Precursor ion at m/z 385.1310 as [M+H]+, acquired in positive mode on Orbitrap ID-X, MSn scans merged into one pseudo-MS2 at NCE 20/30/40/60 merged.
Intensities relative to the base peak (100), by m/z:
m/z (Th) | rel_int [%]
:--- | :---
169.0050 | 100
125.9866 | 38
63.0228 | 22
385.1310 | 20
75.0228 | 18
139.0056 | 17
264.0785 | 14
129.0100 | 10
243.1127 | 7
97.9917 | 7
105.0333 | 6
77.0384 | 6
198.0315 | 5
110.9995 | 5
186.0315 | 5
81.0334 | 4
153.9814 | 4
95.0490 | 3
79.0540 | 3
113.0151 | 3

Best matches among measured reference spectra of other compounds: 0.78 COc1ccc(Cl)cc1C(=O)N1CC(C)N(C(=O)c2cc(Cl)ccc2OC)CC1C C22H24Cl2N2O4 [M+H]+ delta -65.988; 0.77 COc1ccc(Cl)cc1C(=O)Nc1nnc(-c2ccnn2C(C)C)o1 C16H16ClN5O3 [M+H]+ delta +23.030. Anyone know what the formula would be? C21H21ClN2O3. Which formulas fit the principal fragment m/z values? 264.0785 C14H15ClNO2+; 243.1127 C14H15N2O2+; 169.0050 C8H6ClO2+; 129.0100 C6H6ClO+; 125.9866 C6H3ClO+; 97.9917 C5H3Cl+; 75.0228 C6H3+; 63.0228 C5H3+. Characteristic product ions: 105.0333 = benzoyl, 77.0384 = phenyl. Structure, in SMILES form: c1(OC)cc(Cl)ccc1C(=O)N1CC2CC(NC(=O)c3ccccc3)C1C2.
